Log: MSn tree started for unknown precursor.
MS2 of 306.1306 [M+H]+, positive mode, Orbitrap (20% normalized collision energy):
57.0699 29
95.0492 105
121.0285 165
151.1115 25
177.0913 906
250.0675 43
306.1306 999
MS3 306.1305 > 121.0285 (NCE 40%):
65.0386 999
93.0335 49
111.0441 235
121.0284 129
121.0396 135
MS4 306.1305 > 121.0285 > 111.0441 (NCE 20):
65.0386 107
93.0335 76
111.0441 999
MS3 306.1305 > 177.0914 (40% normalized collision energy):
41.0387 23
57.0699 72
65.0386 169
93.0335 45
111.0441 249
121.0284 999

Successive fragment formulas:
C17H18F2NO2+ -(C10H13F2N)-> C7H5O2+
C17H18F2NO2+ -(C6H5F2N)-> C11H13O2+
FORMULA	C17H17F2NO2
SMILES	CCCCOc1ccc(C(=O)Nc2ccc(F)cc2F)cc1
